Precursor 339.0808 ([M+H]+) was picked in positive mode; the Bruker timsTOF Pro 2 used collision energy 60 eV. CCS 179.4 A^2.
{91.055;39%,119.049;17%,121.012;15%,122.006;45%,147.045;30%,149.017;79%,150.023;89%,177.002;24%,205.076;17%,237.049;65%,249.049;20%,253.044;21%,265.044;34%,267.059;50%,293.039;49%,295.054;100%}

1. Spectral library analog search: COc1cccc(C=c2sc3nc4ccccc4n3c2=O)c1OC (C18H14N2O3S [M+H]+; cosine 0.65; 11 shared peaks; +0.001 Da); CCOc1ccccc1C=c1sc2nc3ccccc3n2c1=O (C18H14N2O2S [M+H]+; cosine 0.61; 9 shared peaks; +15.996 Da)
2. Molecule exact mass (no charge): 338.0725
3. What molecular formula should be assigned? C18H14N2O3S
4. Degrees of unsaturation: 13
5. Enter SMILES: COc1ccc(C=c2sc3nc4ccccc4n3c2=O)cc1OC
